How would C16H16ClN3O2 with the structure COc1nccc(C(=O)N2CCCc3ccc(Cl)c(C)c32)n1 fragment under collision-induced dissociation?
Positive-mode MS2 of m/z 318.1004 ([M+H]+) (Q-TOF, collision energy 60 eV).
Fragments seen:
246.044:19 181.068:34 180.060:100 180.022:27 166.043:17 156.082:14 146.097:31 145.089:63 144.082:66 131.073:32 130.066:31 111.056:15 109.041:66 95.025:15 82.030:20 81.046:21
